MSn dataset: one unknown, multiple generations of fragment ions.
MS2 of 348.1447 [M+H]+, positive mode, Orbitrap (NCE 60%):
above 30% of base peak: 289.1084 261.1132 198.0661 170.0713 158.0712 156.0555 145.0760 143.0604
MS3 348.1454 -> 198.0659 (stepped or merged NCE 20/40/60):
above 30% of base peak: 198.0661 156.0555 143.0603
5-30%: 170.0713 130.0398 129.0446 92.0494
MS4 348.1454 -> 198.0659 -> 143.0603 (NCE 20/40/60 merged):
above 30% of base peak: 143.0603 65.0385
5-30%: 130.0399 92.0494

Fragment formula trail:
C19H18N5O2+ -(C8H10N2O)-> C11H8N3O+ -(C2HNO)-> C9H7N2+
{"formula": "C19H17N5O2", "smiles": "CNC(=O)c1cccc(N2CC(O)=C(c3nc4ccccc4[nH]3)C2=N)c1"}
